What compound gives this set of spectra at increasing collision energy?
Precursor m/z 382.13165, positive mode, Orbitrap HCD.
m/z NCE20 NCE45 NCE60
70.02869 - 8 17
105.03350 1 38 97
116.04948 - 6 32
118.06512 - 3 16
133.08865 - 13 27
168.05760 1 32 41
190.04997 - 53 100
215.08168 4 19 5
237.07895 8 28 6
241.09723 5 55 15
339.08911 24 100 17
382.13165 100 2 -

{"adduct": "[M+H]+", "fragments": "339.08911 C19H16ClN2O2+, 241.09723 C14H13N2O2+, 237.07895 C12H14ClN2O+, 215.08168 C12H11N2O2+, 168.05760 C9H11ClN+, 133.08865 C9H11N+, 118.06512 C8H8N+, 116.04948 C8H6N+", "formula": "C21H20ClN3O2", "smiles": "Cc1ccc(Cl)cc1N1CCN(C(=O)c2cc(-c3ccccc3)on2)CC1"}
